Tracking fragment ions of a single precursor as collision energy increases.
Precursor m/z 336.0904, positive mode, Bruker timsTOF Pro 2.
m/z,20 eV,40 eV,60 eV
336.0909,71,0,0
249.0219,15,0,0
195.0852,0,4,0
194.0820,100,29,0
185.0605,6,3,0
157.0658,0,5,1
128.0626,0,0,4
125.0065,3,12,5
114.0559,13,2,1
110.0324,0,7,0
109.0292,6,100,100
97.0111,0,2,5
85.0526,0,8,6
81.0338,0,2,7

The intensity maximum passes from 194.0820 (C10H12NO3+) at low energy to 109.0292 (C6H5O2+) at high energy.
Adduct: [M+H]+. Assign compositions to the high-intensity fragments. 249.0219 C12H9O4S+; 194.0820 C10H12NO3+; 125.0065 C6H5OS+; 114.0559 C5H8NO2+; 109.0292 C6H5O2+. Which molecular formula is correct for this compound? C16H17NO5S. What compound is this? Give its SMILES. O=C(c1occc1CS(=O)(=O)c1ccccc1)N1CCOCC1. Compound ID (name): 4-{3-[(benzenesulfonyl)methyl]furan-2-carbonyl}morpholine.
